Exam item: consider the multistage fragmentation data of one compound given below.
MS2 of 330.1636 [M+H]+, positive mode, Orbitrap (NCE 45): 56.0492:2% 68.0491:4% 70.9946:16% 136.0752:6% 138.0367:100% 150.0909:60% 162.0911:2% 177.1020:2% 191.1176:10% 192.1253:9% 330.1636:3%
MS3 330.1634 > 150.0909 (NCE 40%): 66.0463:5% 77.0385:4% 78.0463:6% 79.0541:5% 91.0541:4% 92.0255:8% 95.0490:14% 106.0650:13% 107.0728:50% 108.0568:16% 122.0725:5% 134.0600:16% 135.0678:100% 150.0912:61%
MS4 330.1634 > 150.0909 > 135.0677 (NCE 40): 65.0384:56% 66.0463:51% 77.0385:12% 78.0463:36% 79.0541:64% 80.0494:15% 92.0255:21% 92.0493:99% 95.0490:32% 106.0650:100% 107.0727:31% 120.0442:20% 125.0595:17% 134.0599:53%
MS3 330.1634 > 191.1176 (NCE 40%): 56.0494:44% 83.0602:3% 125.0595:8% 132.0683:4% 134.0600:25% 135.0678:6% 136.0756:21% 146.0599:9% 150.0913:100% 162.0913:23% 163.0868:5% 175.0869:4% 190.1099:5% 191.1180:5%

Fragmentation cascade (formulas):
C18H24N3OS+ -(C9H12N2S)-> C9H12NO+ -(CH3)-> C8H9NO+
C18H24N3OS+ -(C7H9NS)-> C11H15N2O+
Question: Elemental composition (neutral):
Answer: C18H23N3OS
Question: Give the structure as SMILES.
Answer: c1(CN2CCN(c3cccc(OC)c3)CC2)csc(C2CC2)n1
Question: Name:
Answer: 1-[(2-cyclopropyl-1,3-thiazol-4-yl)methyl]-4-(3-methoxyphenyl)piperazine
